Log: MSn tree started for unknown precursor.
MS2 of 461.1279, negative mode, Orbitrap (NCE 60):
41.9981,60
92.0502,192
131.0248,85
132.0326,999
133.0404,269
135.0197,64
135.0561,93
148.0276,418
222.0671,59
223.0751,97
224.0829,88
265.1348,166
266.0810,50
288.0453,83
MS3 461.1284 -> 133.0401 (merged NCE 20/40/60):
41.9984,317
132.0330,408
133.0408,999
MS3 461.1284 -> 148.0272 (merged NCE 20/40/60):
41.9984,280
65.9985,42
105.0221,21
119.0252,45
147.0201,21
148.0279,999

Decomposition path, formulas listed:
C24H21N4O4S- -(C17H16N2O3S)-> C7H5N2O-
adduct: [M-H]-
formula: C24H22N4O4S
smiles: O=C(NCc1ccc2c(c1)CCC2)c1ccc(NS(=O)(=O)c2ccc3[nH]c(=O)[nH]c3c2)cc1
